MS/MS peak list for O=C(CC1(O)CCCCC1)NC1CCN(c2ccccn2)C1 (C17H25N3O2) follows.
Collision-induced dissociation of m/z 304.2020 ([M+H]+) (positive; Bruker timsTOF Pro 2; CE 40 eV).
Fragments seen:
67.0545|6 "C5H7+"
78.0341|5 "C5H4N+"
81.0700|6 "C6H9+"
93.0700|4 "C7H9+"
95.0859|59 "C7H11+"
99.0807|2 "C6H11O+"
107.0607|15 "C6H7N2+"
119.0606|11 "C7H7N2+"
123.0809|9 "C8H11O+"
130.0652|2 "C9H8N+"
132.0687|7 "C8H8N2+"
136.0872|4 "C7H10N3+"
145.0761|6 "C9H9N2+"
147.0921|100 "C9H11N2+"
162.1033|4 "C9H12N3+"
164.1187|81 "C9H14N3+"
165.1028|2 "C9H13N2O+"
190.0979|16 "C10H12N3O+"
286.1917|12 "C17H24N3O+"
CCS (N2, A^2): 174.1
